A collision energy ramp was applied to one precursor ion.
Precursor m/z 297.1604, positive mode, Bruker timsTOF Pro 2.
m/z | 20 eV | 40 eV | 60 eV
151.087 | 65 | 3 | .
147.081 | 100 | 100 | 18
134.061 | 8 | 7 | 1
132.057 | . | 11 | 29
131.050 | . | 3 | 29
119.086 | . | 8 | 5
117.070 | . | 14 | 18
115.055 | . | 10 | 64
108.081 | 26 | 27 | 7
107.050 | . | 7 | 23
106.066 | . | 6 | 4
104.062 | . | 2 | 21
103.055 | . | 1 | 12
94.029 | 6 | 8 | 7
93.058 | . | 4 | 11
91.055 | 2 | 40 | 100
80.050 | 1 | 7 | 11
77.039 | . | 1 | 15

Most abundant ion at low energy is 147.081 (C10H11O+); at high energy it is 91.055 (C7H7+).
What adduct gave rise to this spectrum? [M+H]+. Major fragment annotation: 151.087 C8H11N2O+, 147.081 C10H11O+, 132.057 C9H8O+, 131.050 C9H7O+, 117.070 C9H9+, 115.055 C9H7+, 108.081 C7H10N+, 107.050 C7H7O+. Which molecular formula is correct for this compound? C18H20N2O2. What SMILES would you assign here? COc1cccc2c1CCC2NC(=O)c1cccn1C1CC1.
